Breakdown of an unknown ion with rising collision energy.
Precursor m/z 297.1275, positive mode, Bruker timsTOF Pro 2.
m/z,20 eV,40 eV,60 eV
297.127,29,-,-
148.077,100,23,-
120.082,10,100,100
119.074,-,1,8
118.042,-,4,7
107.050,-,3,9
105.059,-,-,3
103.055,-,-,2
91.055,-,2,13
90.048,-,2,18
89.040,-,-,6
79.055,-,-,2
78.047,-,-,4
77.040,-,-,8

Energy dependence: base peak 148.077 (C9H10NO+) at low CE -> 120.082 (C8H10N+) at high CE.
ADDUCT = [M+H]+
FRAGMENTS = 148.077 C9H10NO+; 120.082 C8H10N+; 91.055 C7H7+; 90.048 C7H6+
FORMULA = C14H20N2O3S
NAME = 4-[(1,1-dioxo-1lambda6,4-thiazepan-4-yl)methyl]-N-methylbenzamide
SMILES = CNC(=O)c1ccc(CN2CCCS(=O)(=O)CC2)cc1
